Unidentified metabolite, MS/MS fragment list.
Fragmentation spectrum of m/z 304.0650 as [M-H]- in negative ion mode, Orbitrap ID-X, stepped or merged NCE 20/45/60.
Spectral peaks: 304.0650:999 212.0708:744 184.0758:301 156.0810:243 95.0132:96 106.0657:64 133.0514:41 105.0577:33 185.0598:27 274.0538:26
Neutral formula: C15H15NO4S
What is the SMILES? Cc1cccc(NS(=O)(=O)c2ccc3c(c2)OCCO3)c1
Common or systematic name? N-(3-methylphenyl)-2,3-dihydro-1,4-benzodioxine-6-sulfonamide
